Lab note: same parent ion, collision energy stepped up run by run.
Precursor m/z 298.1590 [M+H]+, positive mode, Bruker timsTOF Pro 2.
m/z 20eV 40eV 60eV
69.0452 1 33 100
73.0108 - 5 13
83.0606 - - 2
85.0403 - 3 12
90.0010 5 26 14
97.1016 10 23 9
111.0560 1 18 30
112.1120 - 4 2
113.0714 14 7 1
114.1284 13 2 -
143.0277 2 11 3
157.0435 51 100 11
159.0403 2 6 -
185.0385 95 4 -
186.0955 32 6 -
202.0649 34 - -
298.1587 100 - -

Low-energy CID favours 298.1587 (C14H24N3O2S+), whereas high-energy CID favours 69.0452 (C3H5N2+).
Q: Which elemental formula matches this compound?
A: C14H23N3O2S
Q: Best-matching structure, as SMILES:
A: Cc1noc(C(C)SCC(=O)NC2CCC(C)CC2)n1
